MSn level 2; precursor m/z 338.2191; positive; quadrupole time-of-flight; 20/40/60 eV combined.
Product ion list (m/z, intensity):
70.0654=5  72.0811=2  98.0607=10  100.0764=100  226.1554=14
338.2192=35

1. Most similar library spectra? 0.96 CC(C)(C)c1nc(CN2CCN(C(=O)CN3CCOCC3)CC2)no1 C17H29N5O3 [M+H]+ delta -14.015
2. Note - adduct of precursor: [M+H]+
3. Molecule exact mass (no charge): 337.2114
4. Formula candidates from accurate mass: C16H27N5O3 (+1.3 ppm), C13H28FN5O4 (-2.1 ppm), C11H28ClN9O (+3.8 ppm), C15H31NO7 (+5.3 ppm), C14H24FN9 (-6.1 ppm); 16 CHNOPSFCl formulas within 10 ppm
5. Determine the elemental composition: C16H27N5O3
6. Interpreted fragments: 226.1554 C11H20N3O2+, 100.0764 C5H10NO+, 98.0607 C5H8NO+, 70.0654 C4H8N+
7. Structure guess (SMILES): CC(C)c1nc(CN2CCN(C(=O)CN3CCOCC3)CC2)no1
